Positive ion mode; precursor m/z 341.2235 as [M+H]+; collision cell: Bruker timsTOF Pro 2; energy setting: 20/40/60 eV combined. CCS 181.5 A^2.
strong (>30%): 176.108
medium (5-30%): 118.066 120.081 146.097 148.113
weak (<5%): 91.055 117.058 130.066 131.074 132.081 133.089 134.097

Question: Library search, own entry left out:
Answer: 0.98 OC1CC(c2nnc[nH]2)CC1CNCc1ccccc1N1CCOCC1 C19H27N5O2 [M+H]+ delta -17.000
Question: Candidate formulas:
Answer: C18H29FN2O3 (0.0 ppm), C21H28N2O2 (+3.4 ppm), C11H26F2N8O2 (+4.5 ppm), C18H32N2O2S (-6.5 ppm), C16H28F4N2O (+7.2 ppm); 29 CHNOPSFCl formulas within 10 ppm
Question: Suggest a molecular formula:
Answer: C21H28N2O2
Question: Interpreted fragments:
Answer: 176.108 C11H14NO+, 148.113 C10H14N+, 146.097 C10H12N+, 131.074 C9H9N+, 120.081 C8H10N+, 118.066 C8H8N+, 117.058 C8H7N+, 91.055 C7H7+
Question: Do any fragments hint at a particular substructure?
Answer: 91.055 = benzyl/tropylium
Question: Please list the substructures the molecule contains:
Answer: secondary amine; aniline nitrogen; benzene ring; morpholine
Question: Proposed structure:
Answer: CCOC(CNCc1ccccc1N1CCOCC1)c1ccccc1
